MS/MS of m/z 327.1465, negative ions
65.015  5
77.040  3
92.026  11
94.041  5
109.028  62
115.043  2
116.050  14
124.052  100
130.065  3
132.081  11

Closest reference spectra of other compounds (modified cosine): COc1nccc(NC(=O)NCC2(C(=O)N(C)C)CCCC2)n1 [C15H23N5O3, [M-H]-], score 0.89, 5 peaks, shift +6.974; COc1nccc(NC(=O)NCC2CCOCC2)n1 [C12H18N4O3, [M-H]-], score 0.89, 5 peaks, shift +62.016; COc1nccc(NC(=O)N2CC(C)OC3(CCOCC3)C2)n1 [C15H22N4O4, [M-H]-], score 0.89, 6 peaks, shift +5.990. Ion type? [M-H]-. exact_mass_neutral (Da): 328.1535. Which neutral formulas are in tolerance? C17H20N4O3 (+0.7 ppm), C16H25ClN2O3 (-4.9 ppm), C15H27F3S2 (+9.6 ppm); 45 CHNOPSFCl formulas within 10 ppm. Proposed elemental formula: C17H20N4O3. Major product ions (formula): 132.081 C9H10N-; 130.065 C9H8N-; 124.052 C5H6N3O-; 116.050 C8H6N-; 109.028 C6H5O2-; 94.041 C4H4N3-; 92.026 C4H2N3-; 65.015 C3HN2-. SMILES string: COc1nccc(NC(=O)N2CC(C)OC(c3ccccc3)C2)n1. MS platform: Bruker timsTOF Pro 2. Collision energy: 60 eV. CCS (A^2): 185.0.
